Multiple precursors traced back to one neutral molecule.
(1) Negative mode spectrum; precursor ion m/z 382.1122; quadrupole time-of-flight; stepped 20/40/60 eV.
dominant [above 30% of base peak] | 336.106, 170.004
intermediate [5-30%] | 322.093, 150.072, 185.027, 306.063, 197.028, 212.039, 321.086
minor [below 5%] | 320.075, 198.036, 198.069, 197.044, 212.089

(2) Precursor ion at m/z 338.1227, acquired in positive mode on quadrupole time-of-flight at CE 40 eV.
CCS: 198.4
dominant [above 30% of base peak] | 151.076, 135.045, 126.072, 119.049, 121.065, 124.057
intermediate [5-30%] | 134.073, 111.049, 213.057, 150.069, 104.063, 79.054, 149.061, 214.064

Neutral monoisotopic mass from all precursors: 337.1140 from 382.1122 as [M+HCOO]-, 337.1154 from 338.1227 as [M+H]+.
Formula: C17H20FNO3S
Fragments: from the [M+H]+ precursor, 213.057 C10H13O3S+, 134.073 C9H10O+, 126.072 C7H9FN+, 124.057 C7H7FN+, 104.063 C8H8+
Smiles: COc1cc(C(C)Nc2ccc(C)c(F)c2)ccc1S(C)(=O)=O
